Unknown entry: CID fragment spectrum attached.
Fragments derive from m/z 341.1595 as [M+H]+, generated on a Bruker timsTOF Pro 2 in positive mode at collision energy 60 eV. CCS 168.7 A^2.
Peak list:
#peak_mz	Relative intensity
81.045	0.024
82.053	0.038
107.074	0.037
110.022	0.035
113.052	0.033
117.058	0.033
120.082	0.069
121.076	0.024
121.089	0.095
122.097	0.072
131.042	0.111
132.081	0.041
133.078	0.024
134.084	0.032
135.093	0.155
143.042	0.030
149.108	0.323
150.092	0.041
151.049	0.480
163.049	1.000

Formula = C16H19F3N4O
Name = N-[2,6-dimethyl-3-({[1-(2,2,2-trifluoroethyl)-1H-imidazol-2-yl]methyl}amino)phenyl]acetamide
Smiles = CC(=O)Nc1c(C)ccc(NCc2nccn2CC(F)(F)F)c1C
